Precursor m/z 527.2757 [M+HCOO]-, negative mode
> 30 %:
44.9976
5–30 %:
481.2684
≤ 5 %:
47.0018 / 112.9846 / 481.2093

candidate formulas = C28H38N2O5 (-1.2 ppm), C27H44FO2PS (-1.8 ppm), C15H37F3N8O6 (-2.7 ppm), C22H44Cl2N4O3 (-3.2 ppm), C27H43ClO5 (-5.0 ppm); 61 CHNOPSFCl formulas within 5 ppm
formula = C28H38N2O5
precursor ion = C29H39N2O7-
smiles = c1c(CNC(=O)C2CCCN(C(=O)c3cc(C)cc(C)c3)C2)cc(OCC)c(OCC)c1OCC
instrument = Orbitrap ID-X
collision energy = NCE 15
